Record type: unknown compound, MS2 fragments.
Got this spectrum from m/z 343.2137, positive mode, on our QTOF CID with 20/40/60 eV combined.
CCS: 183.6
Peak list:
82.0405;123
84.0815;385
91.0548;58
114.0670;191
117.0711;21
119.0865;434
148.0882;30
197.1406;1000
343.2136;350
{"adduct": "[M+H]+", "fragments": "197.1406 C9H17N4O+; 119.0865 C9H11+; 84.0815 C5H10N+", "diagnostic_ions": "91.0548 = benzyl/tropylium; 84.0815 = tetrahydropyridinium (piperidine type)", "formula": "C19H26N4O2", "rdbe": "9", "smiles": "COCc1n[nH]c(C2CCCCN2C(=O)Cc2c(C)cccc2C)n1"}
